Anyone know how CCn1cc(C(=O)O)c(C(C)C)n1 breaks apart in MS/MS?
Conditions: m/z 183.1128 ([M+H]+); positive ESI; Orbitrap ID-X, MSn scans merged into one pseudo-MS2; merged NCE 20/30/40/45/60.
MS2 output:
strong [over 30%]: 95.0239 [C4H3N2O+] 97.0758 [C5H9N2+] 123.0552 [C6H7N2O+] 141.0656 [C6H9N2O2+] 183.1126 [C9H15N2O2+]
medium [5 to 30%]: 40.0182 42.0338 68.0130 69.0445 [C3H5N2+] 95.0602 [C5H7N2+] 113.0343 [C4H5N2O2+] 155.0813 [C7H11N2O2+]
weak [up to 5%]: 41.0385 [C3H5+] 43.0541 [C3H7+] 53.0022 68.0493 81.0446 [C4H5N2+] 123.0916 [C7H11N2+] 139.1227 [C8H15N2+]
